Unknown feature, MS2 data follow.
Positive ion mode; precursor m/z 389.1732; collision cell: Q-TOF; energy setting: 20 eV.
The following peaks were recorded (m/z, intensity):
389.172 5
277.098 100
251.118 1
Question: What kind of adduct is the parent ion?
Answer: [M+H]+
Question: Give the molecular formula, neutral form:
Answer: C21H20N6O2
Question: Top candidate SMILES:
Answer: COc1ccc(-c2nn(-c3ccccc3)cc2C(=O)N(C)Cc2nnc[nH]2)cc1
